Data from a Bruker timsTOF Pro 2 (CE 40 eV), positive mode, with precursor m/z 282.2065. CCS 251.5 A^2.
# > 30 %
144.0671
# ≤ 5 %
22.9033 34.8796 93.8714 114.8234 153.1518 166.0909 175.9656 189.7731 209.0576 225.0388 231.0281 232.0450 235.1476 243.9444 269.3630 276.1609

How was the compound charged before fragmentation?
[M+H]+
Give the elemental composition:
C16H27NO3
Connectivity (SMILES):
CC1CCC(C(C)C)C(OC(=O)CNC(=O)C2CC2)C1
